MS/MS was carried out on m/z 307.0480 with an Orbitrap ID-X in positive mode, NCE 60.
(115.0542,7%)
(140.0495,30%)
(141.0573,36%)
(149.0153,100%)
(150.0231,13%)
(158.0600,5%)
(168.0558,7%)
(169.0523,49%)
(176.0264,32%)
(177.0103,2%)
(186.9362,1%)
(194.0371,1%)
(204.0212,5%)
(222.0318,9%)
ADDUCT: [M+H]+
FORMULA: C14H11ClN2O4
CLASS: Organic acids and derivatives > Carboxylic acids and derivatives > Amino acids, peptides, and analogues
GROUPS: carboxylic acid; amide; benzene ring; pyridine; aryl chloride
SMILES: O=C(O)CNC(=O)c1ncc(-c2cccc(Cl)c2)cc1O
NAME: Vadadustat
